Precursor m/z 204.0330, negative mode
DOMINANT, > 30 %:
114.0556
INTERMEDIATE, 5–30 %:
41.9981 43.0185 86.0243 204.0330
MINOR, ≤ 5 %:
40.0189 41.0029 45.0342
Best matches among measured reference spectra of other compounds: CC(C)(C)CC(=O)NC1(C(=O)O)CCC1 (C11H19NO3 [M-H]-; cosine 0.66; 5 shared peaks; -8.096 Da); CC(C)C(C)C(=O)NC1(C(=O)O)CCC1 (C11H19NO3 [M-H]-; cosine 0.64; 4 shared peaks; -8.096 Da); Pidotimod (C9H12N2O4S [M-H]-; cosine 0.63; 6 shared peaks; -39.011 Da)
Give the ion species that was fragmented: [M-H]-
Q: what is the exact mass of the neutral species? 205.0409
What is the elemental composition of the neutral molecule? C7H11NO4S
Can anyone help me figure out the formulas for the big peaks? 114.0556 C5H8NO2-, 86.0243 C3H4NO2-, 45.0342 C2H5O-, 43.0185 C2H3O-, 41.9981 CNO-, 41.0029 C2HO-
Annotated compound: Telmesteine
Write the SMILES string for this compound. CCOC(=O)N1CSCC1C(=O)O
Instrument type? Orbitrap ID-X
Which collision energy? stepped or merged NCE 15/20/60
